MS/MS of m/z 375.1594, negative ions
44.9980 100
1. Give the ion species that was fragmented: [M+HCOO]-
2. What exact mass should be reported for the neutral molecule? 330.1613
3. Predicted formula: C15H26N2O4S
4. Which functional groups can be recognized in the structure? amide, sulfone, piperidine
5. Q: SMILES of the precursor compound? C1CN(C(=O)C2CCCN(C(C)=O)C2)CCS(=O)(=O)C1(C)C
6. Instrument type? Orbitrap ID-X
7. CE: 20% (normalized)
